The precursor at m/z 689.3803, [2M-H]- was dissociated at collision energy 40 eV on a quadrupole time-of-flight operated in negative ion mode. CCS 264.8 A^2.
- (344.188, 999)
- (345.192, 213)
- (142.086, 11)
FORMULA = C20H27NO4
PRECURSOR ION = C40H53N2O8-
FRAGMENTS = 344.188 C20H26NO4-
SMILES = CC1CC(C(=O)N2CCC(Cc3ccccc3C(=O)O)CC2)CCO1
